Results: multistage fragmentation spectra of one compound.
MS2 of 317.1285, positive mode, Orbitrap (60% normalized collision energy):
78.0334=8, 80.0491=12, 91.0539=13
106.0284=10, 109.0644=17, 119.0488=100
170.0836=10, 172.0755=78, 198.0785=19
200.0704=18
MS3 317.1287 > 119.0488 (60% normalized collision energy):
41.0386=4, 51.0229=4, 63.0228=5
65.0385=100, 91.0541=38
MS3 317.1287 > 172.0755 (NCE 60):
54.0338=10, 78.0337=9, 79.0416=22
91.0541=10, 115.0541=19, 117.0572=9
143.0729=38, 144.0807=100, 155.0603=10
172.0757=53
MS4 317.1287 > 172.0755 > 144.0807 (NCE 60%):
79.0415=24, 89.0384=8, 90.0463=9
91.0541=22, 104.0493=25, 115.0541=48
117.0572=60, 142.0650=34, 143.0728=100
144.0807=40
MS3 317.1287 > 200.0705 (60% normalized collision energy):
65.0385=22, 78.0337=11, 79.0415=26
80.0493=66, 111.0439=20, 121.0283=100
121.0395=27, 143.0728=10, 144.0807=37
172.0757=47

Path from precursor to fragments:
C20H17N2O2+ -(C12H10N2O)-> C8H7O+
{"adduct": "[M+H]+", "formula": "C20H16N2O2", "smiles": "Cc1cccc(C(=O)Nc2ccc(C(=O)c3ccncc3)cc2)c1"}
